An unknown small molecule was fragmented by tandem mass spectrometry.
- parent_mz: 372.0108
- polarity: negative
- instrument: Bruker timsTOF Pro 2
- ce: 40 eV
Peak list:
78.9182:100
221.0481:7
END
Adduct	[M-H]-
Neutral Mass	373.0174
Formula	C15H12BrN5O2
Smiles	COc1ccc(C(=O)Nc2cccc(-c3nnn[nH]3)c2)c(Br)c1
